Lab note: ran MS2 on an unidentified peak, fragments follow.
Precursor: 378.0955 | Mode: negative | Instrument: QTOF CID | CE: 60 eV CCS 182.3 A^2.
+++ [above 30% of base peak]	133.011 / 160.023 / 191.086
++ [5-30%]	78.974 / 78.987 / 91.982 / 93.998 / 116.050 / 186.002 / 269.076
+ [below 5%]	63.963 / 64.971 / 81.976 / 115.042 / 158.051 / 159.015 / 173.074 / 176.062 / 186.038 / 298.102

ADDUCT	[M-H]-
FORMULA	C17H21N3O3S2
GROUPS	amide, sulfonamide, benzene ring, piperidine, thiazole
SMILES	CS(=O)(=O)NCC1CCCN(C(=O)c2ncsc2-c2ccccc2)C1
